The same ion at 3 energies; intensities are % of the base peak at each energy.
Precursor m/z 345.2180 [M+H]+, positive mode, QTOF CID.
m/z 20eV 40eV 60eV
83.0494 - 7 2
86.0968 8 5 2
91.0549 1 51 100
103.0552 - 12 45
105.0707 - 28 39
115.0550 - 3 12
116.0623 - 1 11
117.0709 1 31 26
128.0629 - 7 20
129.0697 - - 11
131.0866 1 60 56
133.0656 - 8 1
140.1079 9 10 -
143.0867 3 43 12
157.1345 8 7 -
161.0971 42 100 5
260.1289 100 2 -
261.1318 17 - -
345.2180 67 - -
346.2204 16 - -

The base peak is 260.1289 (C15H18NO3+) when the collision energy is low and 91.0549 (C7H7+) when it is high.
{"fragments": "260.1289 C15H18NO3+; 161.0971 C11H13O+; 143.0867 C11H11+; 140.1079 C8H14NO+; 131.0866 C10H11+; 129.0697 C10H9+; 128.0629 C10H8+; 117.0709 C9H9+", "formula": "C20H28N2O3", "smiles": "O=C(CCNC(=O)C1(c2ccccc2)CCOCC1)NC1CCCC1", "name": "N-cyclopentyl-3-[(4-phenyloxan-4-yl)formamido]propanamide"}
